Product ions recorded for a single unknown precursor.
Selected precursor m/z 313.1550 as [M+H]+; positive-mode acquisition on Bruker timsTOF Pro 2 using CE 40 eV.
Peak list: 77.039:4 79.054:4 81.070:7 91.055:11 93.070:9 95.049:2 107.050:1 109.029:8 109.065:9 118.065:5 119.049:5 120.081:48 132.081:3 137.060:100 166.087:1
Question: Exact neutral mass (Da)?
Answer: 312.1474
Question: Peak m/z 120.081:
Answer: C8H10N+
Question: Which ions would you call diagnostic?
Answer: 91.055 = benzyl/tropylium, 77.039 = phenyl
Question: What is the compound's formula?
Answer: C18H20N2O3
Question: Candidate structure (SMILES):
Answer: CC(C)c1ccoc1C(=O)NCC(=O)N1Cc2ccccc2C1
